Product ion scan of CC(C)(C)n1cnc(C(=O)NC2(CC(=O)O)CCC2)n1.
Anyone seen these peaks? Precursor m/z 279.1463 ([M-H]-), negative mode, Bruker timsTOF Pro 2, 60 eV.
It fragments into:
intense: 66.0107 [C2N3-],124.0878 [C6H10N3-] | moderate: 68.0254 [C2H2N3-],108.0574 [C5H6N3-] | faint: 67.0180 [C4H3O-]
